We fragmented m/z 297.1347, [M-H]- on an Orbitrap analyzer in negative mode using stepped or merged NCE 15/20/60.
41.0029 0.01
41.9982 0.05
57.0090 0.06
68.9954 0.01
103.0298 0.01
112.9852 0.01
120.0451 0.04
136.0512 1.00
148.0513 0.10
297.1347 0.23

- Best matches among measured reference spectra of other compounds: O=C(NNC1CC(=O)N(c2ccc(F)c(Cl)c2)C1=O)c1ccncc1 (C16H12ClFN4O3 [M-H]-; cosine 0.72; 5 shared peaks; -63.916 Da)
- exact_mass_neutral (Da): 298.1430
- Neutral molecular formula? C16H18N4O2
- Composition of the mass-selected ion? C16H17N4O2-
- What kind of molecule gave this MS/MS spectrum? Organoheterocyclic compounds > Pyridines and derivatives > Pyridinecarboxylic acids and derivatives
- Best-matching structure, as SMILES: O=C(CCNNC(=O)c1ccncc1)NCc1ccccc1
- Which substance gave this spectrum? Nialamide
